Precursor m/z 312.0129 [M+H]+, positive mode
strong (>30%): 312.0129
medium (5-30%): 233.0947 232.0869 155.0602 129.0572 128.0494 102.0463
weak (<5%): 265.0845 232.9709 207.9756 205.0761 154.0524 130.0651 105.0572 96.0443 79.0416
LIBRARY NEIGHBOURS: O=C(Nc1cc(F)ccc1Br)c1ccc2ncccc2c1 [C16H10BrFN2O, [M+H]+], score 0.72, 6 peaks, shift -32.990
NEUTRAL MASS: 311.0058
FORMULA: C15H10BrN3
FRAGMENTS: 233.0947 C15H11N3+; 232.0869 C15H10N3+; 155.0602 C10H7N2+
NEUTRAL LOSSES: Br (a bromine radical) to 233.0947; BrH (hydrogen bromide) to 232.0869
GROUPS: pyridine, aryl bromide
SMILES: Brc1cc(-c2ccccn2)nc(-c2ccccn2)c1
NAME: 4'-Bromo-2,2':6',2''-terpyridine
INSTRUMENT: Orbitrap ID-X
COLLISION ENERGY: NCE 20/60/75 merged
